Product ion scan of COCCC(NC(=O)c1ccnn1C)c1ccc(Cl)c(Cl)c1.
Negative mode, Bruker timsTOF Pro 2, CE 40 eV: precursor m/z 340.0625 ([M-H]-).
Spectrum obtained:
• 81.0454[34]
• 144.9615[39]
• 172.9578[2]
• 198.9602[100]
• 207.0101[2]
• 207.0191[3]
• 225.9833[4]
• 258.0050[5]
• 281.0127[24]
CCS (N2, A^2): 181.4
